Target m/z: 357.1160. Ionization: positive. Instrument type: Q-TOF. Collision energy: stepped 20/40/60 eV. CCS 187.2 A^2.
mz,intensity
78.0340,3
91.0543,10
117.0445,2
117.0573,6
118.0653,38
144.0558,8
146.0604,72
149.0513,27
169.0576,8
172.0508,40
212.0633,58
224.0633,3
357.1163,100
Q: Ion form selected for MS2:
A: [M+H]+
Q: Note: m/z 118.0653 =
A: C8H8N+
Q: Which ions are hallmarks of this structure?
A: 91.0543 = benzyl/tropylium
Q: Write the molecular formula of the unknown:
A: C18H14F2N4O2
Q: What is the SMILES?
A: O=C1Cc2cc(CNC(=O)c3c(C(F)F)nc4ccccn34)ccc2N1
